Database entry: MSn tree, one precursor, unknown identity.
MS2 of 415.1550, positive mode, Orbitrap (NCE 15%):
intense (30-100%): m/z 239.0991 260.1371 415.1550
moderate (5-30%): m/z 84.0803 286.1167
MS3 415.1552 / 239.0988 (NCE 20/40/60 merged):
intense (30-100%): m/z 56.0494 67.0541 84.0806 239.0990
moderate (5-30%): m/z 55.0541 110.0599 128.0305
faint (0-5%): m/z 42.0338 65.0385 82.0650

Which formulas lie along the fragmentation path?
C19H20F5N4O+, minus C7H7F3N2 gives C12H13F2N2O+
Q: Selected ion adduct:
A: [M+H]+
Q: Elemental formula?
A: C19H19F5N4O
Q: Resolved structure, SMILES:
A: CN(c1ncccc1C(F)(F)F)C1CCCN(C(=O)Nc2c(F)cccc2F)C1
Q: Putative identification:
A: N-(2,6-difluorophenyl)-3-{methyl[3-(trifluoromethyl)pyridin-2-yl]amino}piperidine-1-carboxamide
